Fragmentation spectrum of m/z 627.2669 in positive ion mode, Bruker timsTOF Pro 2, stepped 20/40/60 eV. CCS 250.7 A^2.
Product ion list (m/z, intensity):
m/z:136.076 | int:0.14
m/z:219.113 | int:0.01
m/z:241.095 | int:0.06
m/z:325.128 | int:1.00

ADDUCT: [2M+Na]+
FORMULA: C15H18N4O3
FRAGMENTS: 325.128 C15H18N4NaO3+, 241.095 C12H14N2NaO2+, 136.076 C8H10NO+
SMILES: COc1ccccc1C(NC(=O)NC1CC1)c1noc(C)n1
